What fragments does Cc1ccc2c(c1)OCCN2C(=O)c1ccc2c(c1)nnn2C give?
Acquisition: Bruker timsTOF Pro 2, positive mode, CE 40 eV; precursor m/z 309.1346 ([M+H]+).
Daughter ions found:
m/e:
104.050; 117.022; 120.082; 132.045; 133.064; 148.077; 149.084; 160.051; 189.078; 253.109; 281.104; 309.135
relative abundance:
25; 6; 4; 76; 100; 12; 6; 33; 9; 15; 6; 4
label:
C7H6N+; -; C8H10N+; C8H6NO+; C9H9O+; C9H10NO+; C7H9N4+; C8H6N3O+; C9H9N4O+; C14H13N4O+; C15H13N4O2+; C17H17N4O2+
CCS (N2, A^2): 174.7
